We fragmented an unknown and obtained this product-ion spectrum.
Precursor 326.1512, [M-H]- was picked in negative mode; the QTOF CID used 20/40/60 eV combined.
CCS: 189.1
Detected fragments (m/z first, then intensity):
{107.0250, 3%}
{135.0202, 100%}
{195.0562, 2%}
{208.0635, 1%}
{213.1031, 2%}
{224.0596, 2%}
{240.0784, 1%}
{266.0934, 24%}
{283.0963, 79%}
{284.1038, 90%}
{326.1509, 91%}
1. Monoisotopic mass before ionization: 327.1583
2. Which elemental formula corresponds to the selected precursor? C18H20N3O3-
3. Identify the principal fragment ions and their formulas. 284.1038 C15H14N3O3-, 283.0963 C15H13N3O3-, 135.0202 C6H3N2O2-
4. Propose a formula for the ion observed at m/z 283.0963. C15H13N3O3-
5. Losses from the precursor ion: C3H6 (propene) to 284.1038
6. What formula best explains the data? C18H21N3O3
7. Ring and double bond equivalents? 10
8. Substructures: amide; benzene ring; pyridine
9. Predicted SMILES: CC(=O)NCc1ccc(C(=O)Nc2ncccc2OC(C)C)cc1
